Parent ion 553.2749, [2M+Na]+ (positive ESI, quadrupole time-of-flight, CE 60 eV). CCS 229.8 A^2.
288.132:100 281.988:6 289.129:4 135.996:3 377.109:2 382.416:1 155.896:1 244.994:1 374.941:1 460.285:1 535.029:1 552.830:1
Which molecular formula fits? C13H19N3O3
